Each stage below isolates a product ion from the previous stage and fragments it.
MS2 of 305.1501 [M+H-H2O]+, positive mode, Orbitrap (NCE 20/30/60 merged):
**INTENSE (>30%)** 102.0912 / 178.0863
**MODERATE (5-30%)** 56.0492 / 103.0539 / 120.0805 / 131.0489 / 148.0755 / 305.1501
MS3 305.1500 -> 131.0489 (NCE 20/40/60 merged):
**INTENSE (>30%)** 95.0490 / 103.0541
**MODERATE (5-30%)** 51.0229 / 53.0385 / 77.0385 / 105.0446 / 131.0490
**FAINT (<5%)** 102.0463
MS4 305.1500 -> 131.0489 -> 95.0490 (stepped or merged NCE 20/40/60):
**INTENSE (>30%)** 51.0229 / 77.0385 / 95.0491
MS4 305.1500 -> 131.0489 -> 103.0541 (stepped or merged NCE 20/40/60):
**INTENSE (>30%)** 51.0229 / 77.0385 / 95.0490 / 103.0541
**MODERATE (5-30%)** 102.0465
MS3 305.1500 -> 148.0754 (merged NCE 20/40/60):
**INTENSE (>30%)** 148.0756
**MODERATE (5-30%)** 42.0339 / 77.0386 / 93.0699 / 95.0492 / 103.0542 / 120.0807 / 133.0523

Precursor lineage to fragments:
C16H21N2O4+ -(C7H14N2O3)-> C9H7O+ -(C3)-> C6H7O+
C16H21N2O4+ -(C7H14N2O3)-> C9H7O+ -(CO)-> C8H7+
C16H21N2O4+ -(C7H11NO3)-> C9H10NO+
1. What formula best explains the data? C16H22N2O5
2. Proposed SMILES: CC(O)(CNC(=O)NC1CCOCC1)c1ccc2c(c1)OCO2
